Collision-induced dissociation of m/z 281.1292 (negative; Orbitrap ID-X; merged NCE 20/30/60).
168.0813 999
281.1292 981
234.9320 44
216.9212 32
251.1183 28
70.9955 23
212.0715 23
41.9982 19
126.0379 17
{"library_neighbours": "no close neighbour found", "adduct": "[M-H]-", "neutral_mass": "282.1368", "formula": "C17H18N2O2", "rdbe": "10", "smiles": "Cc1cccc(-c2cncc(C(=O)NC3CCOC3)c2)c1", "name": "5-(3-methylphenyl)-N-(oxolan-3-yl)pyridine-3-carboxamide"}
